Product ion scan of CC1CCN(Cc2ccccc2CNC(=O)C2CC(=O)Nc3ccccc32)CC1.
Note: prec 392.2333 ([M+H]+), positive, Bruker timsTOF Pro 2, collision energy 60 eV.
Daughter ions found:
  (77.040, 42) = C6H5+
  (91.055, 109) = C7H7+
  (93.071, 155) = C7H9+
  (100.113, 27) = C6H14N+
  (101.040, 38) = C8H5+
  (103.055, 21) = C8H7+
  (105.071, 122) = C8H9+
  (118.066, 91) = C8H8N+
  (120.082, 542) = C8H10N+
  (128.050, 942) = C9H6N+
  (146.061, 999) = C9H8NO+
  (148.077, 21) = C9H10NO+
Collision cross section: 187.9
